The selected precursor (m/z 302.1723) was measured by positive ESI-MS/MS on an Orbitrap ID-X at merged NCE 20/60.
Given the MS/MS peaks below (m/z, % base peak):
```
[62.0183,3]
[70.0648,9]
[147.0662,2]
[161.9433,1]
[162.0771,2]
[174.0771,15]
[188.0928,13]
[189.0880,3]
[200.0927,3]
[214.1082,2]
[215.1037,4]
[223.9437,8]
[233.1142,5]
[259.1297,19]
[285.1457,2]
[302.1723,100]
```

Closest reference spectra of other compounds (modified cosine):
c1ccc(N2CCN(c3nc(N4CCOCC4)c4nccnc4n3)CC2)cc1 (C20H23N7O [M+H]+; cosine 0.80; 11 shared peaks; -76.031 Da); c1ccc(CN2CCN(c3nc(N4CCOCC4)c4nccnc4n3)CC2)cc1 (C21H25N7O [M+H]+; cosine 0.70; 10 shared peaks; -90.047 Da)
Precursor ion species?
[M+NH4]+
Neutral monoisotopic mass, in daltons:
284.1386
What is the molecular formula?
C14H16N6O
Write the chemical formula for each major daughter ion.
174.0771 C8H8N5+
Enter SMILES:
Cn1ncc2c(Nc3ccccc3)nc(NCCO)nc21
